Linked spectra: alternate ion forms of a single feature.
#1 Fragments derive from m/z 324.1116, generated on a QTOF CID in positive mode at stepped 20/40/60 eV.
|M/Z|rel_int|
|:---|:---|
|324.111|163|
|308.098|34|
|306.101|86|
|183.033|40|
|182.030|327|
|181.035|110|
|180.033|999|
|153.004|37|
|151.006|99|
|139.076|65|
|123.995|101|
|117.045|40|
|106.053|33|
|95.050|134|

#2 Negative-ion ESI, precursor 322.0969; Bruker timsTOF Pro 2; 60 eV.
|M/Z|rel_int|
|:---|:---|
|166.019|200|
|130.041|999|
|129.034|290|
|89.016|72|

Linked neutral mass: 323.1043 from 324.1116 as [M+H]+, 323.1042 from 322.0969 as [M-H]-
{"formula": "C15H18ClN3O3", "fragments": "from the [M+H]+ precursor, 306.101 C15H17ClN3O2+; 180.033 C8H7ClN3+; 151.006 C7H4ClN2+; 123.995 C6H3ClN+; 95.050 C6H7O+", "smiles": "Cc1nc(NCC(C(=O)O)C2CCOCC2)c(Cl)cc1C#N"}
